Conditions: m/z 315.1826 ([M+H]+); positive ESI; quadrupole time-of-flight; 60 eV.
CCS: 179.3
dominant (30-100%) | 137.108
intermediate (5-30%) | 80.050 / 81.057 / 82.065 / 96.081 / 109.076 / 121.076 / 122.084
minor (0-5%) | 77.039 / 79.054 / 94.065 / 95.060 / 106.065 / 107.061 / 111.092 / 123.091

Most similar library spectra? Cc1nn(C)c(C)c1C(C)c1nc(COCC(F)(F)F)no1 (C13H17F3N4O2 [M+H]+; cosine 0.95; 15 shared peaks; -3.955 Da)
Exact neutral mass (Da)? 314.1743
Formula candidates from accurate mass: C8H24FN8O2P (+3.0 ppm), C17H22N4O2 (+3.3 ppm), C14H26ClF3N2 (+5.3 ppm), C12H23ClN8 (+6.1 ppm), C12H20F2N8 (-8.2 ppm); 27 CHNOPSFCl formulas within 10 ppm
Molecular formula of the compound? C17H22N4O2
Telltale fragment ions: 77.039 = phenyl
Molecular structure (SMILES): Cn1nc(C)c(C(C)C(=O)NC(C(N)=O)c2ccccc2)c1C
Compound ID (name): N-[carbamoyl(phenyl)methyl]-2-(1,3,5-trimethyl-1H-pyrazol-4-yl)propanamide
